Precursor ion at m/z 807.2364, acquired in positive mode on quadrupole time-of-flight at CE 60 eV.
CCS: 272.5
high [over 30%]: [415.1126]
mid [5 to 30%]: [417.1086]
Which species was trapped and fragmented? [2M+Na]+
What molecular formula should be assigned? C19H24N2O3S2
